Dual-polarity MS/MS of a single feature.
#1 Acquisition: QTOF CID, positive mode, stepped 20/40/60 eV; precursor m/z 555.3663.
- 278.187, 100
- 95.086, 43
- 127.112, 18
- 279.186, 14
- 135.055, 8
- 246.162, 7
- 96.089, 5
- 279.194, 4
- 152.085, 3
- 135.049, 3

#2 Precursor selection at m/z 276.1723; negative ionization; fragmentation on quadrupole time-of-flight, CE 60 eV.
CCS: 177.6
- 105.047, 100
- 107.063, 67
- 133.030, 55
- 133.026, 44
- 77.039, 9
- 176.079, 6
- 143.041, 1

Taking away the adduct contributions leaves 277.1795 from 555.3663 as [2M+H]+; 277.1796 from 276.1723 as [M-H]-.
What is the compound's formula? C15H23N3O2
Assign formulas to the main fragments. from the [2M+H]+ precursor, 278.187 C15H24N3O2+; 246.162 C14H20N3O+; 135.055 C7H7N2O+; 127.112 C8H15O+; 95.086 C7H11+
Assigned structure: C1Cc2[nH]nc(C(=O)NC3CC(C)(OC)C3(C)C)c2C1
